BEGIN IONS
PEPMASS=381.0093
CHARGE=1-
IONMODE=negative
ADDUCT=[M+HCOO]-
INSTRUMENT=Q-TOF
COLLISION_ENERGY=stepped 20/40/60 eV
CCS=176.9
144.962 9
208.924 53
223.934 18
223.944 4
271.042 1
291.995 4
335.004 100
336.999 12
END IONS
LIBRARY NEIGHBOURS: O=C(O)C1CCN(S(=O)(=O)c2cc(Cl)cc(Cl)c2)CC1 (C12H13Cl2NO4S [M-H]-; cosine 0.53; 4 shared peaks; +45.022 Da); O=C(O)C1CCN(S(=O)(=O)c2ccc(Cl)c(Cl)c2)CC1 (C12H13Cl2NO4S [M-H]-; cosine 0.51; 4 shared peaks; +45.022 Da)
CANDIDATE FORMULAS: C13H9ClF4N2S (0.0 ppm), C11H5F5N4OS (+2.0 ppm), C12H14Cl2N2O3S (+2.6 ppm), C13H15Cl2O4P (+7.7 ppm); 122 CHNOPSFCl formulas within 10 ppm
FORMULA: C12H14Cl2N2O3S
SMILES: CC1CN(S(=O)(=O)c2ccc(Cl)c(Cl)c2)CC1C(N)=O
